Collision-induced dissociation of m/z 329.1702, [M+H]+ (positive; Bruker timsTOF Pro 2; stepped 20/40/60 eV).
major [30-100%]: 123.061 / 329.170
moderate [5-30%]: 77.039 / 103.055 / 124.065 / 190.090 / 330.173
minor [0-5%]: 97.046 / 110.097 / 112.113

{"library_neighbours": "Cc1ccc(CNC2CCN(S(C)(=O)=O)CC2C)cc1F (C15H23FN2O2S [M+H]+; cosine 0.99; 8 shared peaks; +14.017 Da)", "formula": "C16H25FN2O2S", "smiles": "CCC1CN(S(C)(=O)=O)CCC1NCc1ccc(C)c(F)c1"}
